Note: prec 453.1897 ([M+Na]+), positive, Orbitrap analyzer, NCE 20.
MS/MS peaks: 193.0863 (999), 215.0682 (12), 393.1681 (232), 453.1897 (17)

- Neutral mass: 430.1992
- Formula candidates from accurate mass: C17H36ClFN4OS2 (+0.4 ppm), C15H32FN4O7P (+2.8 ppm), C13H29F2N8O4P (-2.9 ppm), C24H30O7 (+3.1 ppm); 70 CHNOPSFCl formulas within 5 ppm
- Best-fit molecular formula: C24H30O7
- Chemical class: Benzenoids > Benzene and substituted derivatives > Benzyloxycarbonyls
- NPClassifier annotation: Shikimates and Phenylpropanoids; Lignans; Neolignans
- Structure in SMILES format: C=CCc1cc(OC)c(OC(C)C(OC(C)=O)c2ccc(OC)c(OC)c2)c(OC)c1
- Title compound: Maceneolignan H
- Reported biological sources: Myristica fragrans
